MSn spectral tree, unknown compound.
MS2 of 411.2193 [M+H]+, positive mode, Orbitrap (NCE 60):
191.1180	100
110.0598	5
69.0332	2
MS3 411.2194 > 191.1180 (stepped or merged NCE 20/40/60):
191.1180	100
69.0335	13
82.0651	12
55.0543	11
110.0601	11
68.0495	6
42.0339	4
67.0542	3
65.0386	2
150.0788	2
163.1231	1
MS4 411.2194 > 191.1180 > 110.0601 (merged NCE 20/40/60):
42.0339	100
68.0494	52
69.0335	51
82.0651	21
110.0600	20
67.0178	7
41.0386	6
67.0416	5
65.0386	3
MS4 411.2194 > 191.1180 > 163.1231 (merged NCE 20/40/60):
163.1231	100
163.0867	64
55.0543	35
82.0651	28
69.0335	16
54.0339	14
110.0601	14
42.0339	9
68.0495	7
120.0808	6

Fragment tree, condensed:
C23H28FN4O2+ -(C12H13FN2O)-> C11H15N2O+ -(CO)-> C10H15N2+
Provide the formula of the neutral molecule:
C23H27FN4O2
How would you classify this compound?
Pyridopyrimidines
Report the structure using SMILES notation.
Cc1nc2n(c(=O)c1CCN1CCC(c3noc4cc(F)ccc34)CC1)CCCC2
What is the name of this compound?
risperidone
